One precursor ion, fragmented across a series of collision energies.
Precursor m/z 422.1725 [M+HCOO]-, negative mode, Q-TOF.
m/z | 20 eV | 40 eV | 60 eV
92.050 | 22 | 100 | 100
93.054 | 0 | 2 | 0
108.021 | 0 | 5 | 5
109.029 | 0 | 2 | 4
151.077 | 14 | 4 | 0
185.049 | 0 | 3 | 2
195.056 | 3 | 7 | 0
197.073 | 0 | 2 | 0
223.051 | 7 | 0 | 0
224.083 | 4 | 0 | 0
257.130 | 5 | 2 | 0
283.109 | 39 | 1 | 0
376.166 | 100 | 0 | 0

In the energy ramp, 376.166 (C22H22N3O3-) starts as the base peak and 92.050 (C6H6N-) ends as it.
Fragments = 376.166 C22H22N3O3-; 283.109 C16H15N2O3-; 151.077 C9H11O2-; 92.050 C6H6N-
Formula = C22H23N3O3
Smiles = CCCOc1ccccc1Oc1ncccc1CNC(=O)Nc1ccccc1
